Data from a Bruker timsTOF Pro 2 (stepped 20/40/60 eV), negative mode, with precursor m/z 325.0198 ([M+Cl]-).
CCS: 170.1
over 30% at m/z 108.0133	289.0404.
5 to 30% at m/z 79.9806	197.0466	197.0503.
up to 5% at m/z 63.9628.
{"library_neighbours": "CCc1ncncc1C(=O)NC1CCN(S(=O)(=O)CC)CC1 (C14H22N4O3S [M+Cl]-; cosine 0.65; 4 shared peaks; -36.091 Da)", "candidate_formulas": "C9H9ClF2N6O (+3.3 ppm), C11H15ClN2O3S (+4.2 ppm), C12H7F5N2O (+8.8 ppm), C16H15ClOS (-9.7 ppm); 64 CHNOPSFCl formulas within 10 ppm", "formula": "C11H15ClN2O3S", "smiles": "CCS(=O)(=O)NCCNC(=O)c1ccc(Cl)cc1"}
